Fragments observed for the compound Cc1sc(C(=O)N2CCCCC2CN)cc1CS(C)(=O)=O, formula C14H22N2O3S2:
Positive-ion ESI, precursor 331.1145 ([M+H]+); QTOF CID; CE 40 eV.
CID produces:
81.0705 : 5
84.0808 : 3
98.0967 : 18
109.0115 : 2
110.0189 : 18
137.0060 : 27
138.0139 : 45
154.0326 : 3
216.9996 : 67
235.1035 : 100
252.1303 : 16
314.0891 : 9
